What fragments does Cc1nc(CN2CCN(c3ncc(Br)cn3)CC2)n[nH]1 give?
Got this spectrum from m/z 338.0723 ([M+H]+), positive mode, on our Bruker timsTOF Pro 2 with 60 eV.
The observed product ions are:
Tall (>30%):
156.940 [C4H2BrN2+], 199.982 [C6H7BrN3+], 225.999 [C8H9BrN3+], 240.001 [C8H9BrN4+]
Medium (5-30%):
96.056 [C4H6N3+], 157.960, 158.955 [C4H4BrN2+], 172.971, 173.966 [C4H5BrN3+], 183.951 [C5H3BrN3+], 185.966 [C5H5BrN3+], 197.967 [C6H5BrN3+], 210.974 [C7H6BrN3+], 211.982 [C7H7BrN3+], 223.982 [C8H7BrN3+], 224.977 [C7H6BrN4+]
